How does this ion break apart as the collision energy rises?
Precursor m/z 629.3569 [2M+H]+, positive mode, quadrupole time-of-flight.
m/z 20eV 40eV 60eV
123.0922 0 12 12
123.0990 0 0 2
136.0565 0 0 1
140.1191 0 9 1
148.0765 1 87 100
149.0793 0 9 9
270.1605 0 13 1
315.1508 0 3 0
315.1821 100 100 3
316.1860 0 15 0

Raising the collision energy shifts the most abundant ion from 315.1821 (C17H23N4O2+) to 148.0765 (C9H10NO+).
Fragments	315.1821 C17H23N4O2+; 270.1605 C16H20N3O+; 148.0765 C9H10NO+; 123.0922 C7H11N2+
Formula	C17H22N4O2
Smiles	CC(C)n1ccc(CNC(=O)C2NCCOc3ccccc32)n1
